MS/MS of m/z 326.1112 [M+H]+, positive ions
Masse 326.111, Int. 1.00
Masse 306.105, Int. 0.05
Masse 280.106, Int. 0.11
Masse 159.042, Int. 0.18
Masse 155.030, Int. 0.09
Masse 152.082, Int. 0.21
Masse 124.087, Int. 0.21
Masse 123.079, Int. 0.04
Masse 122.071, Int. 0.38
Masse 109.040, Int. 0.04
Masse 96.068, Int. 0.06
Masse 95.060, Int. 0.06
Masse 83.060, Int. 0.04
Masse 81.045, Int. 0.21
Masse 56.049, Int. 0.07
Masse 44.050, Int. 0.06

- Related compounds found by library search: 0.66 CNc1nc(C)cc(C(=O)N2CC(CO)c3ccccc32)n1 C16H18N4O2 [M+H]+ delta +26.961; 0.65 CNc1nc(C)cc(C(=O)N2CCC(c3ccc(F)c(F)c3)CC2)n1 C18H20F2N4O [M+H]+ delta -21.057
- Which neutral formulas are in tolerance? C15H14F3N3O2 (+0.3 ppm), C7H16ClF4N7O (-0.5 ppm), C9H20Cl2F3N5 (-2.7 ppm), C10H15ClF3N7 (+3.0 ppm), C12H16ClN7O2 (-4.5 ppm); 30 CHNOPSFCl formulas within 5 ppm
- What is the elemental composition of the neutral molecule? C15H14F3N3O2
- Parent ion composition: C15H15F3N3O2+
- Fragment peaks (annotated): 159.042 C8H6F3+, 152.082 C7H10N3O+, 124.087 C6H10N3+, 122.071 C6H8N3+, 81.045 C4H5N2+
- Assigned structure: FC(F)(F)c1cccc(C(O)C(=O)N2CCn3ccnc3C2)c1
- Instrument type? Orbitrap ID-X
- Which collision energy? stepped or merged NCE 20/45/60
